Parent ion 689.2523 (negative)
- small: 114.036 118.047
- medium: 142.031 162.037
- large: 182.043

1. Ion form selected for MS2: [2M-H]-
2. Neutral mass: 345.1300
3. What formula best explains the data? C15H18F3N3O3
4. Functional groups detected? carboxylic acid, urea, pyridine, pyrrolidine, trifluoromethyl
5. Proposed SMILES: FC(F)(F)C1CN(C(=O)NCc2cnc(C)cc2C)CC1C(=O)O
6. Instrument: Bruker timsTOF Pro 2
7. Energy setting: 60 eV
8. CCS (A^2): 238.5
